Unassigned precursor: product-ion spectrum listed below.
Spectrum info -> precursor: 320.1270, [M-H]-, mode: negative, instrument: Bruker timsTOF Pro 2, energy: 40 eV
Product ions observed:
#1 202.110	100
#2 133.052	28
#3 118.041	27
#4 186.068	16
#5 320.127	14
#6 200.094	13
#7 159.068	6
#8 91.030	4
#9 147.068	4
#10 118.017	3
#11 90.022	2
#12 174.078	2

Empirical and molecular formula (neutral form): C16H15N7O
What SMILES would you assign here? N#Cc1cc(C(=O)N2CCC(Nc3ccc4nccn4n3)C2)c[nH]1
